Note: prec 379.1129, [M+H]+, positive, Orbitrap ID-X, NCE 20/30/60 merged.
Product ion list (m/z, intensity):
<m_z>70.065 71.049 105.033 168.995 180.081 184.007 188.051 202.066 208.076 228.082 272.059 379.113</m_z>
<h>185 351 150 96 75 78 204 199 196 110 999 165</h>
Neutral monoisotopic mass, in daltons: 378.1050. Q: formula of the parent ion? C18H20FN2O4S+. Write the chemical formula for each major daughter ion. 228.082 C14H11FNO+; 208.076 C14H10NO+; 105.033 C7H5O+; 71.049 C4H7O+; 70.065 C4H8N+. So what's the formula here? C18H19FN2O4S. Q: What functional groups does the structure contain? amide, sulfonamide, benzene ring, aryl fluoride. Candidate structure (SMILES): Cc1cc(NC(=O)c2cccc(S(=O)(=O)NC3CCOC3)c2)ccc1F.
